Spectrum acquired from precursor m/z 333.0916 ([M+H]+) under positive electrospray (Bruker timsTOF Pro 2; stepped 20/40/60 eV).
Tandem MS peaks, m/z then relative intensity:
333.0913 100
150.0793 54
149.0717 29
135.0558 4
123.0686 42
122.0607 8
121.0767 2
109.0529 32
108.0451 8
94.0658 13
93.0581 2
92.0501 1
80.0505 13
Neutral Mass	332.0831
Fragments	150.0793 C8H10N2O+; 149.0717 C8H9N2O+; 123.0686 C7H9NO+; 122.0607 C7H8NO+; 109.0529 C6H7NO+; 108.0451 C6H6NO+; 94.0658 C6H8N+; 80.0505 C5H6N+
Formula	C16H16N2O4S
Smiles	Cc1cnc2c(c1)N(S(=O)(=O)c1cccc3c1OCC3)CCO2
Name	1-(2,3-dihydro-1-benzofuran-7-sulfonyl)-7-methyl-1H,2H,3H-pyrido[2,3-b][1,4]oxazine
